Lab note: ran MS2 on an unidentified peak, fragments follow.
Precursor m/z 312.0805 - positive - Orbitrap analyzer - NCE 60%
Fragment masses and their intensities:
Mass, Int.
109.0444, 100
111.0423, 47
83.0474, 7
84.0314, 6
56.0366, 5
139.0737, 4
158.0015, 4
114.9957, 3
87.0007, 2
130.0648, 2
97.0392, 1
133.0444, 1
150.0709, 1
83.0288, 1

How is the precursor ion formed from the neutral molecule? [M+H]+. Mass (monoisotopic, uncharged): 311.0740. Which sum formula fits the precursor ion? C13H15FN3O3S+. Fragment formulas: 111.0423 C4H5N3O+, 109.0444 C7H6F+, 83.0474 C3H5N3+. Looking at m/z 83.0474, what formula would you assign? C3H5N3+. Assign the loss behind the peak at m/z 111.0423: C9H10FO2S. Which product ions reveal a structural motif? 109.0444 = fluorobenzyl. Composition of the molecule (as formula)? C13H14FN3O3S. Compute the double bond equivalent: 8. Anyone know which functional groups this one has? aniline nitrogen; sulfonamide; benzene ring; pyrimidine; aryl fluoride. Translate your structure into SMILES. CCOc1ncc(NS(=O)(=O)Cc2ccccc2F)cn1.
